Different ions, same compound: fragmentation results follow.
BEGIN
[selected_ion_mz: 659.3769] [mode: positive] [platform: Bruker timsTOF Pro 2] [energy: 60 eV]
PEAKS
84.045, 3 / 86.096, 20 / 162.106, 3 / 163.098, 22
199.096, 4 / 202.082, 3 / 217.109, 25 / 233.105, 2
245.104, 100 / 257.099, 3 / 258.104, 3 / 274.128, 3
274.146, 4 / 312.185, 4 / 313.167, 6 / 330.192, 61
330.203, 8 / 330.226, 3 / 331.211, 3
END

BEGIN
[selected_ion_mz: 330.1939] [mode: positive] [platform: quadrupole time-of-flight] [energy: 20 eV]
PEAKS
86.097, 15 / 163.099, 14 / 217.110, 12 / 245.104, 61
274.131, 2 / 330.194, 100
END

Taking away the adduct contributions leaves 329.1848 from 659.3769 as [2M+H]+; 329.1866 from 330.1939 as [M+H]+.
{"formula": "C17H23N5O2", "fragments": "from the [M+H]+ precursor, 245.104 C12H13N4O2+; 217.110 C11H13N4O+; 163.099 C8H11N4+; 86.097 C5H12N+", "smiles": "Cc1nn(C)c2ncc(NC(=O)C3CC(=O)N(CC(C)C)C3)cc12"}
